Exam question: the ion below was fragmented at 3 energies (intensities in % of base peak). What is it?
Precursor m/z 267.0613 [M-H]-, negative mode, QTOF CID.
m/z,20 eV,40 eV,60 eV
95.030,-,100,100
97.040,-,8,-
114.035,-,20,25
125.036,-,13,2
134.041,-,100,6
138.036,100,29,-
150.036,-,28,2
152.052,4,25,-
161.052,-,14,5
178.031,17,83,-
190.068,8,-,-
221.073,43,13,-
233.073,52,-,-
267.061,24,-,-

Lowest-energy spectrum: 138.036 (C7H5FNO-) on top. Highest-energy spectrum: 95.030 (C6H4F-) on top.
fragments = 233.073 C12H10FN2O2-; 221.073 C11H10FN2O2-; 178.031 C9H5FNO2-; 161.052 C9H6FN2-; 152.052 C8H7FNO-; 150.036 C8H5FNO-; 138.036 C7H5FNO-; 134.041 C8H5FN-
formula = C12H13FN2O2S
smiles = O=C(CNC(=O)c1ccc(F)cc1)NC1CSC1
